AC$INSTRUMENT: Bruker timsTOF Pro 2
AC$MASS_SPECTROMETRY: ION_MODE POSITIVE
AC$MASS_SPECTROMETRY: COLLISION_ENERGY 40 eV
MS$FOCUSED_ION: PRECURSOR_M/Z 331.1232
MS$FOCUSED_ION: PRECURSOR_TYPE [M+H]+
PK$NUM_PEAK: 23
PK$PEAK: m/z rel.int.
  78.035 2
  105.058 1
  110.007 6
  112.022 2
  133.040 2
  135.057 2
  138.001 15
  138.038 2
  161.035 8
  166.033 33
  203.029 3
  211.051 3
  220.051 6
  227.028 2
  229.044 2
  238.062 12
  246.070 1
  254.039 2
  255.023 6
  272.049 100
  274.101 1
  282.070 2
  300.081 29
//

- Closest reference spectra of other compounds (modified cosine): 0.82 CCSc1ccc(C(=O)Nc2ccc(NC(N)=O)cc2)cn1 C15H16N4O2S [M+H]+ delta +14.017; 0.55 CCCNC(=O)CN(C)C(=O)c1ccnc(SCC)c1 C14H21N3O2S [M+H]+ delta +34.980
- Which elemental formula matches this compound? C16H18N4O2S
- Label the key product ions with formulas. 300.081 C15H14N3O2S+, 272.049 C13H10N3O2S+, 166.033 C8H8NOS+
- Identify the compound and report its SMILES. CCSc1ccc(C(=O)Nc2cccc(NC(=O)NC)c2)cn1
